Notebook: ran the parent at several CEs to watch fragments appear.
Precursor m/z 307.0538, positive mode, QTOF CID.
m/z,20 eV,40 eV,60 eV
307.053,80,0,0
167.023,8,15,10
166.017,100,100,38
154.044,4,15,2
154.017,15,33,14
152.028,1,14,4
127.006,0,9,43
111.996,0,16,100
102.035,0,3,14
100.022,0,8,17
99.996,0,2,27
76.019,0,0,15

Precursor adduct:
[M+H]+
Major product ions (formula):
154.044 C6H8N3S+, 152.028 C6H6N3S+, 111.996 C3H2N3S+
Give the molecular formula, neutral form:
C12H11ClN6S
Can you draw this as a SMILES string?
c1cc(Cl)cn2c(CNc3nc(C4CC4)ns3)nnc12
